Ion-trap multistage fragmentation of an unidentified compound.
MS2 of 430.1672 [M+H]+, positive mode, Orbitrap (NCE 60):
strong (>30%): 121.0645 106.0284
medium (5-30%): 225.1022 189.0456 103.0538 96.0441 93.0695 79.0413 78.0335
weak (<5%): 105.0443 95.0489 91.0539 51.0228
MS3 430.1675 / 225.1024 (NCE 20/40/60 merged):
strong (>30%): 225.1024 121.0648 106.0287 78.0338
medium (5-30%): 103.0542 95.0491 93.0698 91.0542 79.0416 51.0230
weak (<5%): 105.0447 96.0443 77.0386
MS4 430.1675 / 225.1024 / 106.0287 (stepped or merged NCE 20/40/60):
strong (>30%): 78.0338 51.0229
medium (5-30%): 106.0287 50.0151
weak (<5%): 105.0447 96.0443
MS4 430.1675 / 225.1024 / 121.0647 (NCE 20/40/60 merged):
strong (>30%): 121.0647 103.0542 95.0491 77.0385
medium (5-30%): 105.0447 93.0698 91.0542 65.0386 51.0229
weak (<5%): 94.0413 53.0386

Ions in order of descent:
C24H21FN5O2+, minus C10H8FN3O gives C14H13N2O+, minus C8H9N gives C6H4NO+
1. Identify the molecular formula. C24H20FN5O2
2. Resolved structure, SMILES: c1cc(NC(=O)c2ccncc2)ccc1C(C)NC(=O)c1cn[nH]c1-c1ccccc1F
